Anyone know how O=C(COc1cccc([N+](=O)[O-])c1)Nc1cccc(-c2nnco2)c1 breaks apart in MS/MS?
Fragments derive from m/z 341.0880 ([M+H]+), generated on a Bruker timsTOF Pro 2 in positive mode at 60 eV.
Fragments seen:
peak 104.0500 79 = C7H6N+
peak 105.0583 25 = C7H7N+
peak 121.0534 26
peak 131.0613 20
peak 132.0453 42 = C8H6NO+
peak 133.0522 21
peak 160.0406 100
peak 202.0626 30 = C10H8N3O2+
